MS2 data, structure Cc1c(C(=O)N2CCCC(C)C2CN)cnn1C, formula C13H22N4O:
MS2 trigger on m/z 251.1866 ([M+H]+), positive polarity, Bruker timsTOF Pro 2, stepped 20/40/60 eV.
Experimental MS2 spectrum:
strong (>30%): 123.0558 [C6H7N2O+]
medium (5-30%): 112.1125 [C7H14N+] 234.1607 [C13H20N3O+] 251.1874 [C13H23N4O+]
